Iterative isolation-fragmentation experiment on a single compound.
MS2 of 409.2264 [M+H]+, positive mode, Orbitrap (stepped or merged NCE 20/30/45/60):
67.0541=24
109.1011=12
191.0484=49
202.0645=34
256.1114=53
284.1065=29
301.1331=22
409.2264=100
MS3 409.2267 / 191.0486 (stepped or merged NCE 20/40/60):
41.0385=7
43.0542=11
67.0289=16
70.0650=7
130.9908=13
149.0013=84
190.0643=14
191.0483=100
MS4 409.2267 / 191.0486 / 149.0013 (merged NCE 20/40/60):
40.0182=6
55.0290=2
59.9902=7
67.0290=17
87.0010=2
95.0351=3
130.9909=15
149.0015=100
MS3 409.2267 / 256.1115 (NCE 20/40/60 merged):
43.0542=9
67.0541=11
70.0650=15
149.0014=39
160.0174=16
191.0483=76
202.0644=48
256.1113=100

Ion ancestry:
C20H33N4O3S+, minus C14H22N2 gives C6H11N2O3S+, minus C3H6 gives C3H5N2O3S+
C20H33N4O3S+, minus C9H15NO gives C11H18N3O2S+
FORMULA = C20H32N4O3S
SMILES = CC(C)n1cnc(S(=O)(=O)N2CCC(C(=O)NCCC3=CCCCC3)CC2)c1
NAME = N-[2-(CYCLOHEX-1-EN-1-YL)ETHYL]-1-{[1-(PROPAN-2-YL)-1H-IMIDAZOL-4-YL]SULFONYL}PIPERIDINE-4-CARBOXAMIDE
